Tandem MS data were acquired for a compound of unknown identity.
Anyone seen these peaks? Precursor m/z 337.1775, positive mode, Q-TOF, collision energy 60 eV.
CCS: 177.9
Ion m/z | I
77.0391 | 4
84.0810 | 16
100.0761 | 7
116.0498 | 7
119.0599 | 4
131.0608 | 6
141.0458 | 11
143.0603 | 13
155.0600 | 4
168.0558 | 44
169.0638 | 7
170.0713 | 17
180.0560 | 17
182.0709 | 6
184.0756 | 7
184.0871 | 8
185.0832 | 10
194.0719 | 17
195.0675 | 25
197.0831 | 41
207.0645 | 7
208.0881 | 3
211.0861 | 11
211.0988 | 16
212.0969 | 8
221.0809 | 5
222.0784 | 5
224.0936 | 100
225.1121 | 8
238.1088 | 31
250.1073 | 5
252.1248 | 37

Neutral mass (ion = [M+H]+): 337.1775 - 1.0073 = 336.1702 Da.
10 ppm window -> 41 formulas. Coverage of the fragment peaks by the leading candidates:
C18H20N6O +1.1 ppm, 99%
C10H24N8O3S +3.0 ppm, 82%
C17H24N2O5 +5.1 ppm, 74%
C18H25FN2OS +9.1 ppm, 84%
Looks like C18H20N6O is the answer: fragments fit, +1.1 ppm, RDBE 12.
My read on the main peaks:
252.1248 C14H14N5+, loss of C4H7NO
238.1088 C13H12N5+, loss of C5H9NO
224.0936 C12H10N5+, loss of C6H11NO
197.0831 C11H9N4+, loss of C7H12N2O
195.0675 C11H7N4+, loss of C7H14N2O
Proposed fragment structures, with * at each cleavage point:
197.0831 *c1ncnc2c1cnn2-c1ccccc1
195.0675 *c1ncnc2c1cnn2-c1ccccc1
Confirmed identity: 1-(4-{1-phenyl-1H-pyrazolo[3,4-d]pyrimidin-4-yl}-1,4-diazepan-1-yl)ethan-1-one, C18H20N6O, CC(=O)N1CCCN(c2ncnc3c2cnn3-c2ccccc2)CC1
